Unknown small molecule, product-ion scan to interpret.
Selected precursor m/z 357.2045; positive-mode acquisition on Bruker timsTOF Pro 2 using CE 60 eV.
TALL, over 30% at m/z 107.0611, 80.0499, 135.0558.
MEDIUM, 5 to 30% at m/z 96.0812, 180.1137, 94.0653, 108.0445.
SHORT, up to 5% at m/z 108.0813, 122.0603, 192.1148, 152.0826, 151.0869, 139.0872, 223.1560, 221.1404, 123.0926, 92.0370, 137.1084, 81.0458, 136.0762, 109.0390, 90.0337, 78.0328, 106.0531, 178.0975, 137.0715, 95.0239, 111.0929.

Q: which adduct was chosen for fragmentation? [M+H]+
Write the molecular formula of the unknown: C18H24N6O2
Which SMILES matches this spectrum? Cc1noc(C23CCN(C)CC2CN(C(=O)c2c[nH]nc2C2CC2)C3)n1
